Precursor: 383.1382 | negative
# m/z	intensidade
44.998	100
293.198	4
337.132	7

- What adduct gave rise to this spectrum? [M+HCOO]-
- Which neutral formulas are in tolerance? C17H23ClN2O3 (+0.8 ppm), C16H23N2O4P (+1.3 ppm), C13H24FN2O5P (-2.0 ppm); 25 CHNOPSFCl formulas within 5 ppm
- What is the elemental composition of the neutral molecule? C17H23ClN2O3
- Predicted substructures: amide, benzene ring, aryl chloride
- Molecular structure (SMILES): c1c(Cl)ccc(OCC(=O)N(C(C)C)C2CCCC2)c1C(N)=O
- Instrument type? Orbitrap ID-X
- CE: NCE 15
